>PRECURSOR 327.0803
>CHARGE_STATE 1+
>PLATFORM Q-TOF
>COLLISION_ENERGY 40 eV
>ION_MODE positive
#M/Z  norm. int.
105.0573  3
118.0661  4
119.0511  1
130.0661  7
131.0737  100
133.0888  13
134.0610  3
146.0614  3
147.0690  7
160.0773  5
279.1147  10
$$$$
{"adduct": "[M+H-NH3]+", "candidate_formulas": "C17H17N3O3S (+1.5 ppm), C13H16F2N5O2P (-4.1 ppm), C10H20ClFN5O3P (+5.7 ppm), C9H22ClN7OS2 (-5.8 ppm), C12H23FNO5PS (-6.7 ppm); 78 CHNOPSFCl formulas within 10 ppm", "formula": "C17H17N3O3S", "precursor_ion": "C17H15N2O3S+", "fragments": "160.0773 C10H10NO+; 147.0690 C9H9NO+; 146.0614 C9H8NO+; 133.0888 C9H11N+; 131.0737 C9H9N+; 130.0661 C9H8N+; 118.0661 C8H8N+; 105.0573 C7H7N+", "groups": "aniline nitrogen, nitrile, sulfonamide, benzene ring", "name": "1-[2-(3-cyanophenoxy)ethyl]-2,3-dihydro-1H-indole-5-sulfonamide", "smiles": "C(COc1cccc(C#N)c1)N1CCc2cc(S(N)(=O)=O)ccc21"}
